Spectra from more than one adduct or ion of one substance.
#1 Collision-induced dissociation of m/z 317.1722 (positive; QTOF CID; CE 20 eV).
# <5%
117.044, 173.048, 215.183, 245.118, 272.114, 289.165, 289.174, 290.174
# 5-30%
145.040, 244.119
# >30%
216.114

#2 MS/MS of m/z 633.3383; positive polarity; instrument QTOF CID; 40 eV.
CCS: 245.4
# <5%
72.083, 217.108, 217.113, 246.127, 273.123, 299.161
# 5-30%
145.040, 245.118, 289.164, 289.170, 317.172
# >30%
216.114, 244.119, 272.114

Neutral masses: 316.1649 from 317.1722 as [M+H]+, 316.1655 from 633.3383 as [2M+H]+.
FORMULA: C15H20N6O2
FRAGMENTS: from the [M+H]+ precursor, 272.114 C13H14N5O2+, 244.119 C12H14N5O+, 216.114 C12H14N3O+
SMILES: CCNC(=O)C(NC(=O)c1cncc(-n2ccnn2)c1)C(C)C
